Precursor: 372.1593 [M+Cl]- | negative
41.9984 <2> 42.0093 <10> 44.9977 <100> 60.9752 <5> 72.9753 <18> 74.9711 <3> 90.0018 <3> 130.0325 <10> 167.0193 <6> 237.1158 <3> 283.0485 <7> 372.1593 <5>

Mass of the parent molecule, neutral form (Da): 337.1903. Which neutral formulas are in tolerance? C19H31NS2 (+0.3 ppm), C19H23N5O (-1.1 ppm), C16H32FNOS2 (-3.1 ppm); 11 CHNOPSFCl formulas within 5 ppm. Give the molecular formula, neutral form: C19H23N5O. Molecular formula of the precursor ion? C19H23ClN5O-. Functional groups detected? amide, benzene ring, pyrimidine. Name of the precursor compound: N-BUTYL-2-{5,7-DIMETHYL-2-PHENYL-[1,2,4]TRIAZOLO[1,5-A]PYRIMIDIN-6-YL}ACETAMIDE. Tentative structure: CCCCNC(=O)Cc1c(C)nc2nc(-c3ccccc3)nn2c1C. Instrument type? Orbitrap ID-X, MSn scans merged into one pseudo-MS2. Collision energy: merged NCE 15/20/40/60.
